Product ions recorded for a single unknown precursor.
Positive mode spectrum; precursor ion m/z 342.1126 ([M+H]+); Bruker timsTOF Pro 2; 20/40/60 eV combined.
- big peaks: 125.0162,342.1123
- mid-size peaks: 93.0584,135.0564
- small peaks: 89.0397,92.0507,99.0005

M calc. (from [M+H]+): 342.1126 - 1.0073 = 341.1053 Da
Considering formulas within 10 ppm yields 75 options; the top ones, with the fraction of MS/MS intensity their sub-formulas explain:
C12H13F2N7O3 +1.6 ppm, 100%
C15H15N7OS -1.6 ppm, 100%
C9H14F3N7O4 -1.8 ppm, 100%
C10H15F4N7S +2.2 ppm, 100%
C17H16ClN5O +2.9 ppm, 100%
Fragment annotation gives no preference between C17H16ClN5O and C12H13F2N7O3; C17H16ClN5O is the formula (+2.9 ppm, RDBE 12).
Peak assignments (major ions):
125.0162 C7H6Cl+, loss of C10H11N5O; chlorobenzyl
93.0584 C6H7N+, loss of C11H10ClN4O
89.0397 C7H5+, loss of C10H12ClN5O
Formula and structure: C17H16ClN5O; O=C(NCc1cccnc1)Nc1cnn(Cc2ccc(Cl)cc2)c1
